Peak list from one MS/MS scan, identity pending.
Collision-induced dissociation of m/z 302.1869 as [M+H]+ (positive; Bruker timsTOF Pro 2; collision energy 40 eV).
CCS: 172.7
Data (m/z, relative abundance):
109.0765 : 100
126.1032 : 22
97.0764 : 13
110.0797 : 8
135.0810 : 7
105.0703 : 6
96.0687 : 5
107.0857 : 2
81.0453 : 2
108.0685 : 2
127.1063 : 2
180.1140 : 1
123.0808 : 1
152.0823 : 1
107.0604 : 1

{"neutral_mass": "301.1790", "precursor_ion": "C17H24N3O2+", "fragments": "135.0810 C9H11O+; 126.1032 C6H12N3+; 109.0765 C6H9N2+; 105.0703 C8H9+; 97.0764 C5H9N2+; 96.0687 C5H8N2+", "formula": "C17H23N3O2", "rdbe": "8", "groups": "amide; benzene ring; imidazole", "smiles": "Cc1ccc(OCCC(=O)NCCc2nccn2C)cc1C", "name": "3-(3,4-dimethylphenoxy)-N-[2-(1-methyl-1H-imidazol-2-yl)ethyl]propanamide"}
